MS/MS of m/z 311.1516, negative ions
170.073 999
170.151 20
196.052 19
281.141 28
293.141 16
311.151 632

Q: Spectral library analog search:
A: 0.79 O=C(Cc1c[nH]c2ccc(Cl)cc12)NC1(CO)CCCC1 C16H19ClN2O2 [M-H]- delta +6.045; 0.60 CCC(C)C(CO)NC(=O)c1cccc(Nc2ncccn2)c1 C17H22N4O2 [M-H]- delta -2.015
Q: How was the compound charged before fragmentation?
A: [M-H]-
Q: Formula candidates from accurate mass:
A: C17H20N4O2 (+0.8 ppm), C12H21ClN8 (+3.5 ppm), C16H25ClN2O2 (-5.1 ppm), C13H28O6S (-5.7 ppm), C11H22F2N4O4 (-6.5 ppm); 31 CHNOPSFCl formulas within 10 ppm
Q: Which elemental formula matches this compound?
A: C17H20N4O2
Q: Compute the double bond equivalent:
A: 10
Q: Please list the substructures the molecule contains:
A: alcohol, urea, benzene ring, pyrrolidine, pyrimidine
Q: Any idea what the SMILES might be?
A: CC1CCN(C(=O)Nc2cnc(-c3ccccc3)nc2)C1CO
Q: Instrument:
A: Bruker timsTOF Pro 2
Q: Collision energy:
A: 20 eV
Q: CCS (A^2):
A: 180.2
